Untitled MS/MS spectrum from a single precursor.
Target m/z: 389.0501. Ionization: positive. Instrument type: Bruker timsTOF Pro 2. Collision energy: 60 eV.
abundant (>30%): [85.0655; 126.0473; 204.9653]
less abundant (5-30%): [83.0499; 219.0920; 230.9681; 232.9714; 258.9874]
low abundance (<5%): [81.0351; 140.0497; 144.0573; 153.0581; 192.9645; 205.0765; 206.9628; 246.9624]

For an [M+H]+ ion, the uncharged species has mass 389.0501 - 1.0073 = 388.0428 Da.
Allowing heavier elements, C18H17BrN2O3 fits at +1.5 ppm (RDBE 11).
Assign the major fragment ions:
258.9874 C12H8BrN2+, loss of C6H10O3
219.0920 C15H11N2+, loss of C3H7BrO3
204.9653 C10H6Br+, loss of C8H12N2O3
126.0473 C10H6+, loss of C8H12BrN2O3
85.0655 C5H9O+, loss of C13H9BrN2O2
83.0499 C5H7O+, loss of C13H11BrN2O2
Substructure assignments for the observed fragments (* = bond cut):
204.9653 *c1cc(Br)c2ccccc2c1
126.0473 *c1cc(*)c2ccccc2c1
85.0655 *C(*)C1CCOC1
83.0499 *C(*)C1CCOC1
Match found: C18H17BrN2O3 / c1c(-c2noc(C(OC)C3CCOC3)n2)cc2ccccc2c1Br
